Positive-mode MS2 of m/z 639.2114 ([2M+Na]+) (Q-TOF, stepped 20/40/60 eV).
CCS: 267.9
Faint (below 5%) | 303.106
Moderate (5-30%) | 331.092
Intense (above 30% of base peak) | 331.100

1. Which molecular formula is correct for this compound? C14H17FN4OS
